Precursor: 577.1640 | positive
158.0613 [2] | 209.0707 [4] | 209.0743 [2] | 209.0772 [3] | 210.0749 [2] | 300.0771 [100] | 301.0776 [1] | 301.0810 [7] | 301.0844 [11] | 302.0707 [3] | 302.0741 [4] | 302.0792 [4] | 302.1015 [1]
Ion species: [2M+Na]+
Mass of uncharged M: 277.0885
What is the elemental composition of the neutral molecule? C13H15N3O2S
Ion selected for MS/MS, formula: C26H30N6NaO4S2+
Total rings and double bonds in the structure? 8
Candidate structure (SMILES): Cc1csc(C2CCCCN2C(=O)c2ccon2)n1
Instrument: Bruker timsTOF Pro 2
Which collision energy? 40 eV
